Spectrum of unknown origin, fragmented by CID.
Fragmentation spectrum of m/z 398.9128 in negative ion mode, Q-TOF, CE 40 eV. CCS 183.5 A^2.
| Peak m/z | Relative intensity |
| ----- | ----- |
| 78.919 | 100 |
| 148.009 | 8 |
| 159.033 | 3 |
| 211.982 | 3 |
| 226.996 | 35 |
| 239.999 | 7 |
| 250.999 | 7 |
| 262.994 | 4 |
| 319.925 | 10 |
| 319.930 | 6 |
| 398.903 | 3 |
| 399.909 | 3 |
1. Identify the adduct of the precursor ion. [M-H]-
2. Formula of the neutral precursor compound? C13H9BrN2O4S2
3. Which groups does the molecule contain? amide, benzene ring, furan, thiazole, aryl bromide
4. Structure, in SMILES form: CS(=O)(=O)c1ccc2nc(NC(=O)c3ccc(Br)o3)sc2c1
